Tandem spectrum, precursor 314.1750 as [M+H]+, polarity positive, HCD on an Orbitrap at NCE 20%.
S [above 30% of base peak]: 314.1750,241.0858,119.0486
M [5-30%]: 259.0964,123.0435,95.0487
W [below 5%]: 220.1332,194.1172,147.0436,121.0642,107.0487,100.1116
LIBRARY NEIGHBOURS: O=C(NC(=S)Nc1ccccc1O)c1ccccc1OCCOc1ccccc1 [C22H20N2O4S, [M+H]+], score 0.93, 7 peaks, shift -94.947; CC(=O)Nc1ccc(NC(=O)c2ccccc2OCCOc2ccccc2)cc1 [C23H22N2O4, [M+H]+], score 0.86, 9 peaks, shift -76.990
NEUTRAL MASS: 313.1678
CANDIDATE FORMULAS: C19H23NO3 (-0.2 ppm), C17H25F2NS (+0.5 ppm), C10H25FN5O3P (-0.6 ppm), C14H24ClN5O (+2.5 ppm); 15 CHNOPSFCl formulas within 5 ppm
FORMULA: C19H23NO3
FRAGMENTS: 241.0858 C15H13O3+, 147.0436 C9H7O2+, 123.0435 C7H7O2+, 119.0486 C8H7O+, 107.0487 C7H7O+, 95.0487 C6H7O+
SMILES: CCN(CC)C(=O)c1ccccc1OCCOc1ccccc1
NAME: N,N-diethyl-2-(2-phenoxyethoxy)benzamide
